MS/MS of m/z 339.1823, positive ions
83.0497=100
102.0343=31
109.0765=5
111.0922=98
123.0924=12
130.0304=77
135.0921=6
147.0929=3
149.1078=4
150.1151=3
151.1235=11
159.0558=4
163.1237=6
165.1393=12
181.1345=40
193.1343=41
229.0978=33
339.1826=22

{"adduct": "[M+H]+", "formula": "C19H22N4O2", "fragments": "193.1343 C11H17N2O+, 181.1345 C10H17N2O+, 130.0304 C8H4NO+, 111.0922 C6H11N2+, 83.0497 C5H7O+", "rdbe": "11", "smiles": "Cn1nc(C)c(C2OCCC2CNC(=O)c2cccc(C#N)c2)c1C", "instrument": "Bruker timsTOF Pro 2", "collision_energy": "20/40/60 eV combined", "ccs": "176.3"}
